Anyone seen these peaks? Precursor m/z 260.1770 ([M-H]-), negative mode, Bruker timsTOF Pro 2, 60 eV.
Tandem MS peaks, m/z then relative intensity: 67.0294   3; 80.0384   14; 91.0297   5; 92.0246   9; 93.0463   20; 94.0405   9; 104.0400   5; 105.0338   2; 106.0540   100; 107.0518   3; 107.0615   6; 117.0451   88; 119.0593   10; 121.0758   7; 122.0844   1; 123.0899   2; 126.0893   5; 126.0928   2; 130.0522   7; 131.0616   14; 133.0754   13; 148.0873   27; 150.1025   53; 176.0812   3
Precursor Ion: C15H22N3O-
Formula: C15H23N3O
Groups: amide, piperidine, imidazole
Smiles: C1CCCC(c2ncc[nH]2)N1C(=O)CCC1CCC1
